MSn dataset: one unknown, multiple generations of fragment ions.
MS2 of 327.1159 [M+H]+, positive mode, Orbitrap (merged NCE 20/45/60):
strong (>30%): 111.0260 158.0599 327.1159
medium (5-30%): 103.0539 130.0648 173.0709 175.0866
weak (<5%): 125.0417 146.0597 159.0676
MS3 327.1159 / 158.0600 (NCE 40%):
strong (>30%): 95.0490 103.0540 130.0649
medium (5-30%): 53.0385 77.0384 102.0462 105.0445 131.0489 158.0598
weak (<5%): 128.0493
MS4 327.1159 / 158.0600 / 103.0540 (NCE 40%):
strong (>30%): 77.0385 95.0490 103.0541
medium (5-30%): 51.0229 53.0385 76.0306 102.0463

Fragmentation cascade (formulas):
C18H19N2O2S+, minus C8H11NOS gives C10H8NO+, minus C2HNO gives C8H7+
FORMULA: C18H18N2O2S
SMILES: Cc1ccsc1CCC(=O)NCc1cncc(-c2ccoc2)c1
